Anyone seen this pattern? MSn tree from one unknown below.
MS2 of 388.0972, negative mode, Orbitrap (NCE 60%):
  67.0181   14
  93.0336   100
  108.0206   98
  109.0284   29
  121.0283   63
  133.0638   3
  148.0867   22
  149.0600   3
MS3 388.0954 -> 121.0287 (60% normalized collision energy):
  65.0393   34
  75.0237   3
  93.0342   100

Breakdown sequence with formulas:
C18H18N3O5S- -(C11H13N3O3S)-> C7H5O2-
- Adduct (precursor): [M-H]-
- Provide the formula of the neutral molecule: C18H19N3O5S
- Tentative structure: CC1Oc2ccccc2OC1C(=O)Nc1ccc2c(c1)N(C)S(=O)(=O)N2C
